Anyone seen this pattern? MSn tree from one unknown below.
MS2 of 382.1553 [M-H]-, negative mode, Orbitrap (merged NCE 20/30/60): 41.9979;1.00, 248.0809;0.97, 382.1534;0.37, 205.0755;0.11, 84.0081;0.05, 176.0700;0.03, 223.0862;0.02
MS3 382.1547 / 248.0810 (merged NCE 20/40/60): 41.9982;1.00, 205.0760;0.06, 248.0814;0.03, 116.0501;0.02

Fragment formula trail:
C24H20N3O2-, minus C9H10O gives C15H10N3O-
FORMULA: C24H21N3O2
SMILES: O=C(NC(CO)Cc1ccccc1)c1cc(-c2ccccn2)nc2ccccc12
